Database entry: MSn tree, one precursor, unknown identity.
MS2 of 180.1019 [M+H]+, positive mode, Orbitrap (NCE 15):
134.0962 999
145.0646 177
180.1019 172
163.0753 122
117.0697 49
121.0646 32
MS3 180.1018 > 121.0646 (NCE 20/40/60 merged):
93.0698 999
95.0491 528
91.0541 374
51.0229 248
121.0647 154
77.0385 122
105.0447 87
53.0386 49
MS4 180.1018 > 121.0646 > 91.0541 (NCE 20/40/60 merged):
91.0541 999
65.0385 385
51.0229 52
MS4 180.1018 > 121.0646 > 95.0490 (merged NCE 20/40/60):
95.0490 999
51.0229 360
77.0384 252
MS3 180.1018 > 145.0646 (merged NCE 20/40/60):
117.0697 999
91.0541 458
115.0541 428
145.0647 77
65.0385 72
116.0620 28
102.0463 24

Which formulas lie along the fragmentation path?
C10H14NO2+ -(C2H5NO)-> C8H9O+ -(CH2O)-> C7H7+
C10H14NO2+ -(C2H5NO)-> C8H9O+ -(C2H2)-> C6H7O+
C10H14NO2+ -(H5NO)-> C10H9O+
FORMULA	C10H13NO2
SMILES	Cc1ccccc1CC(N)C(=O)O
NAME	2-Amino-3-(o-tolyl)propanoic acid
